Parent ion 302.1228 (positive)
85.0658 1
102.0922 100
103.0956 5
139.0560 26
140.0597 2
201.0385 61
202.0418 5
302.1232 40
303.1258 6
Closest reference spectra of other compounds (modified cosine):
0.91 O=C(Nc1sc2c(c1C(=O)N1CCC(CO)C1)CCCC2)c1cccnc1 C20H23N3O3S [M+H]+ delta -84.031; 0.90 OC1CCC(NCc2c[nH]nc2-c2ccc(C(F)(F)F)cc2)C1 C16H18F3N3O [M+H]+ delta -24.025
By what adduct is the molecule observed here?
[M+H]+
Which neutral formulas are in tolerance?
C11H21F2NO4S (-1.4 ppm), C14H20FNO3S (+2.4 ppm), C11H24FNO3S2 (-8.8 ppm); 34 CHNOPSFCl formulas within 10 ppm
Give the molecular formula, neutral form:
C14H20FNO3S
Assign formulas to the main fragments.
201.0385 C9H10FO2S+; 102.0922 C5H12NO+
Predicted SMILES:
CCCCC(=O)NC(C)c1ccc(S(C)(=O)=O)c(F)c1
Instrument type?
Bruker timsTOF Pro 2
Collision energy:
20 eV
Collision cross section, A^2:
177.9
